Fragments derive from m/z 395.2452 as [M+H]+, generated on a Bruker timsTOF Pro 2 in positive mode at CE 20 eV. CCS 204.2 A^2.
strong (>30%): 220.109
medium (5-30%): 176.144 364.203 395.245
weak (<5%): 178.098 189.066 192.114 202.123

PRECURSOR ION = C23H31N4O2+
FORMULA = C23H30N4O2
RDBE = 11
SMILES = CN1C(=O)CCC(C(=O)N2CCC(Cc3ccccc3)CC2)C1c1cnn(C)c1
